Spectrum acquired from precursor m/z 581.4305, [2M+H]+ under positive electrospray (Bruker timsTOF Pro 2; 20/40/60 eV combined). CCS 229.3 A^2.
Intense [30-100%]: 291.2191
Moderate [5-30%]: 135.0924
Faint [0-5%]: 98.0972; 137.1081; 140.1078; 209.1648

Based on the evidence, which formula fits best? C16H26N4O. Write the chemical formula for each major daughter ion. 291.2191 C16H27N4O+, 135.0924 C8H11N2+, 98.0972 C6H12N+. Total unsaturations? 6. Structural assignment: CC(=O)N1CCC(CN2CCCC2c2cnn(C)c2)CC1. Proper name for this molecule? 1-(4-{[2-(1-methyl-1H-pyrazol-4-yl)pyrrolidin-1-yl]methyl}piperidin-1-yl)ethan-1-one.
